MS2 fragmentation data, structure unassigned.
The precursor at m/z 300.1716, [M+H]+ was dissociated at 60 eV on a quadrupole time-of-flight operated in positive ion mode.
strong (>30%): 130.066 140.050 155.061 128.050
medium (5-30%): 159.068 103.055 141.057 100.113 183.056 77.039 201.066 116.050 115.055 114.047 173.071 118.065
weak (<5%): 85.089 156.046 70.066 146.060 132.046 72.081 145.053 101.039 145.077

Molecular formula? C17H21N3O2
Predicted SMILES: CCN(CC(=C)C)C(=O)NCc1cc(=O)[nH]c2ccccc12
